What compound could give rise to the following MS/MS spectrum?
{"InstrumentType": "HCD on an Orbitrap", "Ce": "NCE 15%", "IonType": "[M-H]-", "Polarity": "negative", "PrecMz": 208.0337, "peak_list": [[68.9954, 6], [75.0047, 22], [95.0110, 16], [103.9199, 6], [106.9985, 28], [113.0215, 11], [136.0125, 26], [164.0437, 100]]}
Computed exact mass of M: 209.0412. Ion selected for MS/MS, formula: C6H5F3N3O2-. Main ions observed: 164.0437 C5H5F3N3-; 136.0125 C3HF3N3-; 68.9954 CF3-. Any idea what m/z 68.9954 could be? CF3-. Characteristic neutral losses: CO2 (carbon dioxide) to 164.0437. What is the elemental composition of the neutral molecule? C6H6F3N3O2. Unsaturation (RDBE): 4. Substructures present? carboxylic acid, trifluoromethyl. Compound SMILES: CCn1nnc(C(=O)O)c1C(F)(F)F.
